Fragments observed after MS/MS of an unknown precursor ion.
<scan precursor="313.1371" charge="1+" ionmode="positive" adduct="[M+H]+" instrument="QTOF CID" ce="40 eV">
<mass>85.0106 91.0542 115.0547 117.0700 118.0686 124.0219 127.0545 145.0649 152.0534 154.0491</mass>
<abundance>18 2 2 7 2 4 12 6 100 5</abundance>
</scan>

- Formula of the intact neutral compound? C18H20N2OS
- In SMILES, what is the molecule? C1(C(=O)NC(C)c2csc(C3CC3)n2)CC1c1ccccc1
